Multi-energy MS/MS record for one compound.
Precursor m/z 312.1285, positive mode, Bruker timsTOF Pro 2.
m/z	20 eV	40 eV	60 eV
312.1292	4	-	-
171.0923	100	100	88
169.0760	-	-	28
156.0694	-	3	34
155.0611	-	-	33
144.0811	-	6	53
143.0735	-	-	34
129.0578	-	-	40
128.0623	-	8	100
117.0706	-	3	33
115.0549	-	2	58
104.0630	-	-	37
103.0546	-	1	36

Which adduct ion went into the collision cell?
[M+H-CH3OH]+
Note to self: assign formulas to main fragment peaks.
171.0923 C11H11N2+, 169.0760 C11H9N2+, 156.0694 C10H8N2+, 155.0611 C10H7N2+, 104.0630 C8H8+, 103.0546 C8H7+
Which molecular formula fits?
C17H21N5OS
Annotated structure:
n1c(C(C)(C)OC)nsc1NCc1ccc(-n2cccn2)cc1C
